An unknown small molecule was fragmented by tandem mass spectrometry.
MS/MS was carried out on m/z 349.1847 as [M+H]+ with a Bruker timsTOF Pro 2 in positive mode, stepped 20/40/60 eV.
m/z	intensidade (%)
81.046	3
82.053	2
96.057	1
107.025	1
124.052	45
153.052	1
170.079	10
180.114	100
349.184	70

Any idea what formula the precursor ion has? C18H23F2N4O+
Exercise: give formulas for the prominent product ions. 180.114 C9H14N3O+, 170.079 C9H10F2N+, 124.052 C5H6N3O+
Formula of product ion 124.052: C5H6N3O+
Formula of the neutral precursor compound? C18H22F2N4O
Structural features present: urea; benzene ring; pyrazole; aryl fluoride
Proposed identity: N-(1-butyl-5-methyl-1H-pyrazol-4-yl)-5,8-difluoro-1,2,3,4-tetrahydroisoquinoline-2-carboxamide
Q: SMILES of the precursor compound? CCCCn1ncc(NC(=O)N2CCc3c(F)ccc(F)c3C2)c1C
